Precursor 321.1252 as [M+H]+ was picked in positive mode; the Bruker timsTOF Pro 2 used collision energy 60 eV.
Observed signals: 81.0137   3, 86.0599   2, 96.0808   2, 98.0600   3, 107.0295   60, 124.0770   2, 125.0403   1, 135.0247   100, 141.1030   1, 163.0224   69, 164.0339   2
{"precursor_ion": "C16H18FN2O4+", "formula": "C16H17FN2O4", "rdbe": "9", "smiles": "O=C(NCC(O)CN1CCCC1=O)c1ccc(F)c2occc12"}
